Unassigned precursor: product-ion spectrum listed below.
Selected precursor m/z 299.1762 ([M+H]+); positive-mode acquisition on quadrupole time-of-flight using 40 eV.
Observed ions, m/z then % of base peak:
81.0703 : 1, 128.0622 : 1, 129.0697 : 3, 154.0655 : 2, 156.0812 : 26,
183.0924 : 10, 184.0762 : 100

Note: [M+H]+ assumed; M = 299.1762 - 1.0073 = 298.1689 Da.
Q: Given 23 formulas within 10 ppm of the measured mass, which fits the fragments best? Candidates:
C9H24FN6O2P +2.3 ppm, 99%
C18H22N2O2 +2.7 ppm, 100%
C8H20F2N8O2 +4.0 ppm, 99%
Tied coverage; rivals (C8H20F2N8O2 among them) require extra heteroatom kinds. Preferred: C18H22N2O2, +2.7 ppm, RDBE 9.
Assign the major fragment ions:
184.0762 C12H10NO+, loss of C6H13NO
183.0924 C12H11N2+, loss of C6H12O2
156.0812 C11H10N+, loss of C7H13NO2
Substructure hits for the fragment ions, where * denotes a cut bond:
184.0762 *C(=O)c1cc(C)cc2c(C)ccnc12
156.0812 *c1cc(C)cc2c(C)ccnc12
Pretty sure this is Cc1cc(C(=O)NCC2CCCC2O)c2nccc(C)c2c1 - formula checks out as C18H22N2O2.
The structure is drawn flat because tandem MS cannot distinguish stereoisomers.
